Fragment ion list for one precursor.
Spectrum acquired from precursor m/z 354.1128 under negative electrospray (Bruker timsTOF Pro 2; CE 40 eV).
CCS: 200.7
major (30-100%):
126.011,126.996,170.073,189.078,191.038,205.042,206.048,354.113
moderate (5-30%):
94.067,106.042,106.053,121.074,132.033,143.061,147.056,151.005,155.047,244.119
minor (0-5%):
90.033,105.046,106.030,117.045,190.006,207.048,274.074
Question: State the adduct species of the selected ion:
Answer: [M-H]-
Question: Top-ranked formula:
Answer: C18H18ClN5O
Question: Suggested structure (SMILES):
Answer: c1nn(C)cc1C1CC1C(=O)Nc1cc(C)n(-c2cccc(Cl)c2)n1
